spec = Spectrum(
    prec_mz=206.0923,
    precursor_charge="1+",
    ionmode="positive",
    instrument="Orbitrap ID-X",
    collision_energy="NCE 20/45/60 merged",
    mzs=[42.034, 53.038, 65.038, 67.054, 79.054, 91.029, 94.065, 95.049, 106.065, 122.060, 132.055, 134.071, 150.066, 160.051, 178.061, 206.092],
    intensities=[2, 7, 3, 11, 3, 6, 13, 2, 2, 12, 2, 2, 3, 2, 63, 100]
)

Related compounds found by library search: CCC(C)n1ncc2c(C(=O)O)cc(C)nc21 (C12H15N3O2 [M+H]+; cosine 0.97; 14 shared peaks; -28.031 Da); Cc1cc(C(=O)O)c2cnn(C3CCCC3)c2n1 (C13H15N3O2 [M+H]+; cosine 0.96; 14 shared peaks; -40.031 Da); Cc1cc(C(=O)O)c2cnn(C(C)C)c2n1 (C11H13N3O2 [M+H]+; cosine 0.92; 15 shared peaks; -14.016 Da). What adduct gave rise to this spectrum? [M+H]+. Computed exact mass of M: 205.0851. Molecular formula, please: C10H11N3O2. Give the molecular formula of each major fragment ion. 178.061 C8H8N3O2+; 150.066 C7H8N3O+. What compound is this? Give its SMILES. CCn1ncc2c(C(=O)O)cc(C)nc21.
